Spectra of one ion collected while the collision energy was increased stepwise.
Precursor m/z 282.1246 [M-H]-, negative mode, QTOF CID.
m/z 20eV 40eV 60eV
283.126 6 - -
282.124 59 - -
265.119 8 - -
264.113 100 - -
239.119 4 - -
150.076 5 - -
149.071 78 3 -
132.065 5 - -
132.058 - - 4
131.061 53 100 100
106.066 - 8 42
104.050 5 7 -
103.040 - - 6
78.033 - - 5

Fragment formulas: 264.113 C16H14N3O-, 149.071 C8H9N2O-, 106.066 C7H8N-. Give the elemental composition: C16H17N3O2. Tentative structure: Cc1cccc(NC(=O)CCc2ccncc2)c1C(N)=O.
